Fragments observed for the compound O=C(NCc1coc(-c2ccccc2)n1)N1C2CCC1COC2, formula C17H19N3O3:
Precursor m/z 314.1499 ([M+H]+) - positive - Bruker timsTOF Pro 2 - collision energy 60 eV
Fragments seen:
103.055/1.00  77.039/0.24 [C6H5+]  114.092/0.16 [C6H12NO+]  79.055/0.11 [C6H7+]  130.066/0.09 [C9H8N+]  67.055/0.04 [C5H7+]  86.024/0.04  96.044/0.03 [C5H6NO+]
